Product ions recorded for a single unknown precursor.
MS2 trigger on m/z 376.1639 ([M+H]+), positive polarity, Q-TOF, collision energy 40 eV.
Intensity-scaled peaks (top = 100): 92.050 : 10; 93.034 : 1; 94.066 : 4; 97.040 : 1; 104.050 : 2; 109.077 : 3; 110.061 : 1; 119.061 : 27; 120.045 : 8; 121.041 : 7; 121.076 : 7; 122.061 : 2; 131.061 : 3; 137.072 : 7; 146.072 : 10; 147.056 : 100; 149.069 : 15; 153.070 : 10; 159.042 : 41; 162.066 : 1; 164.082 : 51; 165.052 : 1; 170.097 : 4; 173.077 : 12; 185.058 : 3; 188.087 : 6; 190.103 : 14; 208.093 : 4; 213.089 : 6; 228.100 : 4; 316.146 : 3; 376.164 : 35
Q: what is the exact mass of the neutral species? 375.1558
Identify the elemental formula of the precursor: C20H21F3N3O+
Which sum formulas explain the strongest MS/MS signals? 164.082 C8H10N3O+, 159.042 C8H6F3+, 147.056 C8H7N2O+
Looking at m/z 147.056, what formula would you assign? C8H7N2O+
What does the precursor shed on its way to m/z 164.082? C12H11F3
Molecular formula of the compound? C20H20F3N3O
What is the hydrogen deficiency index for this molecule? 11
Structural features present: amide, benzene ring, pyrimidine, trifluoromethyl
Tentative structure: O=C(NC1CCCC1c1ccccc1C(F)(F)F)c1cncnc1C1CC1
